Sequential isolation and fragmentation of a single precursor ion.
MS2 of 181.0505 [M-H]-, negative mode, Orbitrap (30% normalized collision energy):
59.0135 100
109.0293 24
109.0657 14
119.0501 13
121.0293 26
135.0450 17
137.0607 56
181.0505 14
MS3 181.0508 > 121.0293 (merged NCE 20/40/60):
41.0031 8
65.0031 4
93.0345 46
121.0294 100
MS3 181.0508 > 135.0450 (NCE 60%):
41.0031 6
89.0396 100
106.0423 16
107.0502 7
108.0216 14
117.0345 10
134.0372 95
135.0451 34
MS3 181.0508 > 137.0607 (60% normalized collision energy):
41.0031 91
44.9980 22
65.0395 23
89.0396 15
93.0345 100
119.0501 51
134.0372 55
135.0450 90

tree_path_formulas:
C9H9O4- -(C2H4O2)-> C7H5O2-
C9H9O4- -(CH2O2)-> C8H7O2-
C9H9O4- -(CO2)-> C8H9O2-
Provide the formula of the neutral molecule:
C9H10O4
Connectivity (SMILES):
C(CC(=O)O)c1ccc(O)c(O)c1
Name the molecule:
Dihydrocaffeic acid
